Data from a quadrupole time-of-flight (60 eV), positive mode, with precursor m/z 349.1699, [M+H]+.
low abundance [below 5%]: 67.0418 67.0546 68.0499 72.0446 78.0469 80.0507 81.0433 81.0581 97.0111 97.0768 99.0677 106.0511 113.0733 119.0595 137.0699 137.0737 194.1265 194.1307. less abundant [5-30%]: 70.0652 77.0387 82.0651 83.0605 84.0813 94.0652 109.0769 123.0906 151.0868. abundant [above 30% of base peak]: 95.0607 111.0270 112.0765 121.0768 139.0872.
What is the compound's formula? C17H24N4O2S
Interpreted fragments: 139.0872 C7H11N2O+, 121.0768 C7H9N2+, 112.0765 C6H10NO+, 111.0270 C6H7S+, 95.0607 C5H7N2+
What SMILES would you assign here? Cc1cnn(CC2CN(CC(=O)NCCc3cccs3)CCO2)c1
